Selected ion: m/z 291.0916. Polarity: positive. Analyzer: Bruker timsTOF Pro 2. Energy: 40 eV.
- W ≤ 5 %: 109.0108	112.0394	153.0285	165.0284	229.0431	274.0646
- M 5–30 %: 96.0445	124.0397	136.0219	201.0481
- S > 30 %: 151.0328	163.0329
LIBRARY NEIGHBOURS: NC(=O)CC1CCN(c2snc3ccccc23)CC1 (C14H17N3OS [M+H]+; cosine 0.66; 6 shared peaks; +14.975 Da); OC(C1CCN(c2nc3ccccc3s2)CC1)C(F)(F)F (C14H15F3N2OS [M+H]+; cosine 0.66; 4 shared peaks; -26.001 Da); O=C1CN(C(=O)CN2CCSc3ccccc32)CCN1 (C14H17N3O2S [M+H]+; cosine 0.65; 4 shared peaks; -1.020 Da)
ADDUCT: [M+H]+
NEUTRAL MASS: 290.0837
CANDIDATE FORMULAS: C13H14N4O2S (+2.0 ppm), C8H18O11 (-2.0 ppm), C11H16FN2O4P (+4.0 ppm), C10H20F2O3S2 (+7.3 ppm); 48 CHNOPSFCl formulas within 10 ppm
FORMULA: C13H14N4O2S
PRECURSOR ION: C13H15N4O2S+
SMILES: NC(=O)C1CN(c2nc3ccccc3s2)CC1C(N)=O
